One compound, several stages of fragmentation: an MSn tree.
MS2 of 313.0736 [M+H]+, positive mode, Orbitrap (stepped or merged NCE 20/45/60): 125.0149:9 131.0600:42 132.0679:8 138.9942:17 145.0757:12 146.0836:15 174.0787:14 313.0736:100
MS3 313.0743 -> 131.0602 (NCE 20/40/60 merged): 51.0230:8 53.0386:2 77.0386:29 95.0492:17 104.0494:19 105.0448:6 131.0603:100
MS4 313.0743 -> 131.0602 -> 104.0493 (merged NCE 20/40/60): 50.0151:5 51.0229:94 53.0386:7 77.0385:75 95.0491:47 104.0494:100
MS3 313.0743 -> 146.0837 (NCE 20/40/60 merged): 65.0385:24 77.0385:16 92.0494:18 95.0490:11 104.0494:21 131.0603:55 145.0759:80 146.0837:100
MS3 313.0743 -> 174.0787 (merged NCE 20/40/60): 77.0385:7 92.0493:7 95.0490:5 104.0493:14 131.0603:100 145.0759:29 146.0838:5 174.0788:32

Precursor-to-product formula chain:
C17H14ClN2O2+ -(C9H7ClO2)-> C8H7N2+ -(CHN)-> C7H6N+
C17H14ClN2O2+ -(C8H4ClO2)-> C9H10N2+
C17H14ClN2O2+ -(C7H4ClO)-> C10H10N2O+
{"formula": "C17H13ClN2O2", "smiles": "Cc1nc2ccccc2n(CC(=O)c2ccc(Cl)cc2)c1=O"}
